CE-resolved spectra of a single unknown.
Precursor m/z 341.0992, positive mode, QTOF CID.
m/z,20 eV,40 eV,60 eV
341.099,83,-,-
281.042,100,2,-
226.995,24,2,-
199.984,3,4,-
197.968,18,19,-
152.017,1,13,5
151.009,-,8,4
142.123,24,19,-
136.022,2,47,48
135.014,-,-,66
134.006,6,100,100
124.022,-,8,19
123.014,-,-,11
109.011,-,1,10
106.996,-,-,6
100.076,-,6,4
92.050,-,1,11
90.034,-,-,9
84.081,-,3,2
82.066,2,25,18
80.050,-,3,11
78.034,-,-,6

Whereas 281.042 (C12H13N2O2S2+) is the most intense fragment under gentle conditions, 134.006 (C7H4NS+) prevails under harsh ones.
Which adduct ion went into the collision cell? [M+H]+. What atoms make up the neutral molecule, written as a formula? C15H20N2O3S2. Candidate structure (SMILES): CCCOC1CCCN(S(=O)(=O)c2cnc3ccsc3c2)C1.
